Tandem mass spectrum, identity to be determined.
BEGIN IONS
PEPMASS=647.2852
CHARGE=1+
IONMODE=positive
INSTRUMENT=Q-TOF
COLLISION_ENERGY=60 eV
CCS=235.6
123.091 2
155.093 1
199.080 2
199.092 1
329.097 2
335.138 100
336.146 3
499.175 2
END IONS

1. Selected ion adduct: [2M+Na]+
2. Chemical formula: C18H20N2O3
3. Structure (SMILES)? COc1ccc2c(c1)OCC(C(=O)N(C)Cc1ccccn1)C2
4. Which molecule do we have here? 7-methoxy-N-methyl-N-[(pyridin-2-yl)methyl]-3,4-dihydro-2H-1-benzopyran-3-carboxamide
